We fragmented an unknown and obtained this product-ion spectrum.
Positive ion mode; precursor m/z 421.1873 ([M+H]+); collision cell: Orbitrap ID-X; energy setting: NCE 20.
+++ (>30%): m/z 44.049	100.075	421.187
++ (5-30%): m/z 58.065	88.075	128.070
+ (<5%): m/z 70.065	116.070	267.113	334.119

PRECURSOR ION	C23H25N4O4+
FRAGMENTS	128.070 C6H10NO2+, 100.075 C5H10NO+, 44.049 C2H6N+
FORMULA	C23H24N4O4
SMILES	Cn1c(=O)oc2ccc(-c3ccc(CC(C#N)NC(=O)C4CNCCCO4)cc3)cc21
NAME	brensocatib
